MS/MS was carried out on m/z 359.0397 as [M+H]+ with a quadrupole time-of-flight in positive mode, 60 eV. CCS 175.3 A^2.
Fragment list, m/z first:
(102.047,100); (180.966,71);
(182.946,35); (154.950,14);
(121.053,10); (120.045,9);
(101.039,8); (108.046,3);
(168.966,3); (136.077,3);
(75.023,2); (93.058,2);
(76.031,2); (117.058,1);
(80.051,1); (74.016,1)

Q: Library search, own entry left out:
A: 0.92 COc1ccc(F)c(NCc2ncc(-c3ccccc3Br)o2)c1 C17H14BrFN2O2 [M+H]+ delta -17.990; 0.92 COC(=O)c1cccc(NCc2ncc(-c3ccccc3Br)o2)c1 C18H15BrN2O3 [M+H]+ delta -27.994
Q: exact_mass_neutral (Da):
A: 358.0317
Q: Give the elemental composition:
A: C17H15BrN2O2
Q: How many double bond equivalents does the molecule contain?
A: 11
Q: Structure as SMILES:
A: COc1ccccc1NCc1ncc(-c2ccccc2Br)o1
